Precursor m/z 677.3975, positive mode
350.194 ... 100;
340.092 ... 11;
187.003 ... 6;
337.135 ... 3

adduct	[2M+Na]+
formula	C17H29NO5
smiles	COC(=O)C1(N(C)C(=O)C(C)OCC2CCCCO2)CCCC1
instrument	Bruker timsTOF Pro 2
collision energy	20/40/60 eV combined
ccs	247.2
